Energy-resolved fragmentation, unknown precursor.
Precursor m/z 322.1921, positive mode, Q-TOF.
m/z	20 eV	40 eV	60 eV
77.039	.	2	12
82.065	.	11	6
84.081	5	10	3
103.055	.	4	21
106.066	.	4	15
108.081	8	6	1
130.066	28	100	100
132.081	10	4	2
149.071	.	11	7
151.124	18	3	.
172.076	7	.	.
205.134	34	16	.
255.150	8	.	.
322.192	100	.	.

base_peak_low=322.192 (C20H24N3O+); base_peak_high=130.066 (C9H8N+)
- Adduct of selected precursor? [M+H]+
- Peak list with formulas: 205.134 C12H17N2O+; 151.124 C9H15N2+; 149.071 C8H9N2O+; 130.066 C9H8N+; 106.066 C7H8N+; 103.055 C8H7+; 82.065 C5H8N+; 77.039 C6H5+
- Elemental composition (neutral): C20H23N3O
- Canonical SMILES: O=C(CCn1ccc2ccccc21)N1CCC(n2cccc2)CC1
- Assigned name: 3-(1H-indol-1-yl)-1-[4-(1H-pyrrol-1-yl)piperidin-1-yl]propan-1-one
